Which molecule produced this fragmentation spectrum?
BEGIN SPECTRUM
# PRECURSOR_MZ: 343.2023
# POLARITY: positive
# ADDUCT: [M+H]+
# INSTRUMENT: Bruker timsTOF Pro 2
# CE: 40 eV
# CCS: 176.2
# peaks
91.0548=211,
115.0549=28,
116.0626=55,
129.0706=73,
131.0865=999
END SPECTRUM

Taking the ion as [M+H]+, the neutral mass is 343.2023 - 1.0073 = 342.1950 Da.
Of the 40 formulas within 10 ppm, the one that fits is C20H26N2O3 (+2.0 ppm, RDBE 9).
Consistent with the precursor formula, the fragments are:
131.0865 C10H11+, loss of C10H16N2O3
129.0706 C10H9+, loss of C10H18N2O3
116.0626 C9H8+, loss of C11H19N2O3
91.0548 C7H7+, loss of C13H20N2O3
Identified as 1-{6-[1-(2-methylphenyl)cyclopropanecarbonyl]-octahydro-2H-pyrido[4,3-b][1,4]oxazin-4-yl}ethan-1-one (C20H26N2O3); SMILES: Cc1ccccc1C1(C(=O)N2CCC3OCCN(C(C)=O)C3C2)CC1
Positional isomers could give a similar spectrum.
